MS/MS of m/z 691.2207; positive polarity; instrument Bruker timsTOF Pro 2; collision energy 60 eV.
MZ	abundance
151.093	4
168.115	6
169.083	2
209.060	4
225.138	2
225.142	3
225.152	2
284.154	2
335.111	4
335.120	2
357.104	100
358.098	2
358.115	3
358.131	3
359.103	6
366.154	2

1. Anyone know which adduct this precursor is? [2M+Na]+
2. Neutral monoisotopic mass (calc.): 334.1151
3. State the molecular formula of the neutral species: C17H19FN2O2S
4. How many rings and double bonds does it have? 9
5. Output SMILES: Cc1sc(NC(=O)C2CCC(O)CC2)nc1-c1ccc(F)cc1
